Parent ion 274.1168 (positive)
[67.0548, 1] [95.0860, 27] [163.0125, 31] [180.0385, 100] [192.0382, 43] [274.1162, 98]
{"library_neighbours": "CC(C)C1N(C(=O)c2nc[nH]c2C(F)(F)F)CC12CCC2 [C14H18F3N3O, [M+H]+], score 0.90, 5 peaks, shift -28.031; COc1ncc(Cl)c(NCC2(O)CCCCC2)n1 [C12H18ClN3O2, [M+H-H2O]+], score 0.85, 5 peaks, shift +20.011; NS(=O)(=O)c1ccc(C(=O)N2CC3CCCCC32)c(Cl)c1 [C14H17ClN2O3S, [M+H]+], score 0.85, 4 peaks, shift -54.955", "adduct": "[M+H-H2O]+", "formula": "C12H16F3N3O2", "fragments": "192.0382 C6H5F3N3O+; 180.0385 C5H5F3N3O+; 163.0125 C5H2F3N2O+; 95.0860 C7H11+", "smiles": "O=C(NCC1CCCCC1O)c1nc[nH]c1C(F)(F)F", "instrument": "Bruker timsTOF Pro 2", "collision_energy": "20 eV", "ccs": "152.1"}
